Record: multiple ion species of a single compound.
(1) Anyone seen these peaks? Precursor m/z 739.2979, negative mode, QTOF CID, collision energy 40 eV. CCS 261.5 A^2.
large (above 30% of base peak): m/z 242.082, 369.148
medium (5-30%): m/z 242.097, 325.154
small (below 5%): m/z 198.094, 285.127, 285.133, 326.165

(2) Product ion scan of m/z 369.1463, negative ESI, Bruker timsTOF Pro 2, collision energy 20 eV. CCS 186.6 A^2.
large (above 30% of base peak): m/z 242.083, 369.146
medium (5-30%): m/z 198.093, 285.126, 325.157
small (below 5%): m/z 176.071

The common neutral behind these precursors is 370.1526 from 739.2979 as [2M-H]-, 370.1536 from 369.1463 as [M-H]-.
Which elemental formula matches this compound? C20H22N2O5
Key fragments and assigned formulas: from the [M-H]- precursor, 325.157 C19H21N2O3-; 285.126 C16H17N2O3-; 198.093 C13H12NO-; 176.071 C10H10NO2-
Suggested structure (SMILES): COc1cccc(Nc2ccccc2C(=O)N2CCOC(CC(=O)O)C2)c1
